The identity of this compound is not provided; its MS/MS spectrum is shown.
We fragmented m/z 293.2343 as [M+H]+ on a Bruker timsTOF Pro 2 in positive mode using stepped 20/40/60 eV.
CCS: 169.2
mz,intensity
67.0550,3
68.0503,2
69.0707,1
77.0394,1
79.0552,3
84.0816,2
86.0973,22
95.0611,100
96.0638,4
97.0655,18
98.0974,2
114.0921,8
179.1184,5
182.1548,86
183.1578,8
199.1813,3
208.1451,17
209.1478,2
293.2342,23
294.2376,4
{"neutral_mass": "292.2263", "precursor_ion": "C16H29N4O+", "fragments": "208.1451 C11H18N3O+; 182.1548 C11H20NO+; 179.1184 C10H15N2O+; 114.0921 C6H12NO+; 97.0655 C6H9O+; 95.0611 C5H7N2+; 86.0973 C5H12N+", "neutral_losses": "C5H11N (piperidine) to 208.1451", "formula": "C16H28N4O", "rdbe": "5", "groups": "secondary amine; tertiary amine; piperidine; pyrazole", "smiles": "Cc1n[nH]cc1CNCC1(N2CCCCC2)CCOCC1", "name": "[(3-methyl-1H-pyrazol-4-yl)methyl]({[4-(piperidin-1-yl)oxan-4-yl]methyl})amine"}
